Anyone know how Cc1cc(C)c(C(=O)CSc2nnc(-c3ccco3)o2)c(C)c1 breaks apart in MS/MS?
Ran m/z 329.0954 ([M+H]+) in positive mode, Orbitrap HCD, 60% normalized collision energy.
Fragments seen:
65.0386=10
91.0543=5
93.0211=8
93.0336=4
95.0129=100
105.0700=13 (C8H9+)
107.0242=3 (C5H3N2O+)
118.0780=2 (C9H10+)
119.0858=8 (C9H11+)
131.0859=4 (C10H11+)
133.1015=33 (C10H13+)
142.0782=2 (C11H10+)
146.0969=2
147.0808=5 (C10H11O+)
149.0351=3
161.0965=3 (C11H13O+)
175.0585=2 (C11H11S+)
